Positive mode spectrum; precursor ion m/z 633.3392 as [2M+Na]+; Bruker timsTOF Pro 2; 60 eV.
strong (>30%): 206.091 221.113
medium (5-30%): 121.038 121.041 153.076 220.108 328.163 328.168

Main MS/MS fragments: 328.163 C16H23N3NaO3+; 121.038 C4H6N2NaO+. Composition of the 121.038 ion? C4H6N2NaO+. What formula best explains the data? C16H23N3O3. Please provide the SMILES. CCC(Oc1ccccc1C)C(=O)N1CC(NC(=O)NC)C1.
